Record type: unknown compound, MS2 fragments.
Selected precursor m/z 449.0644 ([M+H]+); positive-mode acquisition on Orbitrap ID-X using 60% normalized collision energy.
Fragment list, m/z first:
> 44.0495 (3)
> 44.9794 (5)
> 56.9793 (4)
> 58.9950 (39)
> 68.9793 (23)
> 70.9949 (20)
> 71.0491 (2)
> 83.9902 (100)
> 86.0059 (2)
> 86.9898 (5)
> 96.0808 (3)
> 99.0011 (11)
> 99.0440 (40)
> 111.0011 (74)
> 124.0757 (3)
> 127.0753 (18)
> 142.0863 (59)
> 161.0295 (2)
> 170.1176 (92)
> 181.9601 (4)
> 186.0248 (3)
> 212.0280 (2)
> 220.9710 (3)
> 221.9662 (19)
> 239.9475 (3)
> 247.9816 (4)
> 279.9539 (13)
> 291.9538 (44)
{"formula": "C19H21BrN4O2S", "smiles": "CCOC(=O)C1CCCN(Cc2cn3c(-c4ccc(Br)cc4)nnc3s2)C1"}
